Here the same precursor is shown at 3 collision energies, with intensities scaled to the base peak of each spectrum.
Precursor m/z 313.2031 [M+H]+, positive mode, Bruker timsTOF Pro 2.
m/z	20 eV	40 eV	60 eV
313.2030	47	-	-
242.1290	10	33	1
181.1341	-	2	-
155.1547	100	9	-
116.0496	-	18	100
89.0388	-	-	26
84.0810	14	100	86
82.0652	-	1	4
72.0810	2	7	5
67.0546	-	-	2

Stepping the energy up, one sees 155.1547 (C9H19N2+) lose its lead to 116.0496 (C8H6N+).
Q: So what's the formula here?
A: C18H24N4O
Q: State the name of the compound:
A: N-[(3-cyanophenyl)methyl]-2-[(pyrrolidin-1-yl)methyl]pyrrolidine-1-carboxamide
Q: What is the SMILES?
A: N#Cc1cccc(CNC(=O)N2CCCC2CN2CCCC2)c1
